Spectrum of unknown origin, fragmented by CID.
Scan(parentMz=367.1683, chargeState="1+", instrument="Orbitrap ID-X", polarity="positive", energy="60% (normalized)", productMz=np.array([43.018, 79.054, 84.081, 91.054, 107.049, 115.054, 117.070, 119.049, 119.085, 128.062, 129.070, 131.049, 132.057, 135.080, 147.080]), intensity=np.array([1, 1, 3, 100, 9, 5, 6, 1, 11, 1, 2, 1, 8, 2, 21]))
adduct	[M+H]+
formula	C18H26N2O4S
smiles	CCS(=O)(=O)N1CCC(NC(=O)C2(c3ccccc3OC)CC2)CC1
